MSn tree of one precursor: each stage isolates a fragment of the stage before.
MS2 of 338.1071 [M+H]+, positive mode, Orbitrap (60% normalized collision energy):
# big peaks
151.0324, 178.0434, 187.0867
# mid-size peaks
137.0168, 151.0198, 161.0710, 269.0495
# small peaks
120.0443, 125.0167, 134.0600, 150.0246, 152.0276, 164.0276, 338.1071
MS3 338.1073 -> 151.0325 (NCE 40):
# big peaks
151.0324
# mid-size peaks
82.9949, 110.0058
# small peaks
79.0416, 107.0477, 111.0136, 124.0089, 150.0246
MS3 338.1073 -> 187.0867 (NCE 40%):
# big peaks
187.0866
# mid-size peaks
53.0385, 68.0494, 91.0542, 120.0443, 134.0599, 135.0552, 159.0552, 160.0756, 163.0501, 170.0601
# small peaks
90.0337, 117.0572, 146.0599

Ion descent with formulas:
C17H16N5OS+ -(C6H5N3S)-> C11H11N2O+
{"formula": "C17H15N5OS", "smiles": "c1ccc2oc(N3CCN(c4nc5cnccc5s4)CC3)nc2c1"}
